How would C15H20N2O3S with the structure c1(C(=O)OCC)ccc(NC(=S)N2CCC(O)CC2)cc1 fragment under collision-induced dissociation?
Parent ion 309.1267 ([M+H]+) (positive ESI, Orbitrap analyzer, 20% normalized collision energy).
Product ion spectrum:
58.0649 <2> = C3H8N+, 84.0805 <26> = C5H10N+, 86.0960 <20> = C5H12N+, 102.0911 <81> = C5H12NO+
104.1065 <4>, 144.0476 <100> = C6H10NOS+, 206.0272 <3> = C10H8NO2S+, 208.0430 <3> = C10H10NO2S+
309.1272 <53> = C15H21N2O3S+
